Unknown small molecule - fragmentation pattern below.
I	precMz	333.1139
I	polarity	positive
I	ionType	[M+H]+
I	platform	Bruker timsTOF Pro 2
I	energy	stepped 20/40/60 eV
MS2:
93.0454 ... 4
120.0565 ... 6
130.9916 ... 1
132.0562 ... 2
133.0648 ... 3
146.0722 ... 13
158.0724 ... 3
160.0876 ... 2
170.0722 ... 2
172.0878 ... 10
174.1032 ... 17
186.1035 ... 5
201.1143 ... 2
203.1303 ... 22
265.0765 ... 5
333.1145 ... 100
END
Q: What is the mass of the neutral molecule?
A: 332.1055
Q: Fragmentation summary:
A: 203.1303 C11H15N4+, 174.1032 C10H12N3+, 146.0722 C8H8N3+
Q: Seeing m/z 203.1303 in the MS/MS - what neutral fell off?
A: C3H2N2O2S
Q: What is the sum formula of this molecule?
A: C14H16N6O2S
Q: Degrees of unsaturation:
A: 10
Q: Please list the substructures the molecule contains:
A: sulfonamide, pyridine, piperidine, imidazole
Q: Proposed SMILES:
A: O=S(=O)(c1c[nH]cn1)N1CCCC(c2nnc3ccccn23)C1
